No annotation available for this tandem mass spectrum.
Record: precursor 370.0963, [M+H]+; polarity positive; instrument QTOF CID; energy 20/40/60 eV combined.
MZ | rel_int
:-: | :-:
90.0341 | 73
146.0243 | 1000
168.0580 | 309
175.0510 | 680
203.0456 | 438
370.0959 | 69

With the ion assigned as [M+H]+, the free molecule has mass 370.0963 - 1.0073 = 369.0890.
Formula: C19H16ClN3O3, +2.7 ppm, RDBE 13 (one of 129 candidates at 10 ppm).
Going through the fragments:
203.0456 C10H7N2O3+, loss of C9H10ClN
175.0510 C9H7N2O2+, loss of C10H10ClNO
168.0580 C9H11ClN+, loss of C10H6N2O3
146.0243 C8H4NO2+, loss of C11H13ClN2O
Possible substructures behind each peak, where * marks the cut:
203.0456 *C(=O)Cn1c(=O)[nH]c2ccccc2c1=O
175.0510 *Cn1c(=O)[nH]c2ccccc2c1=O
168.0580 *N1CCc2ccc(Cl)cc2C1
Candidate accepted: O=C(Cn1c(=O)[nH]c2ccccc2c1=O)N1CCc2ccc(Cl)cc2C1, C19H16ClN3O3.
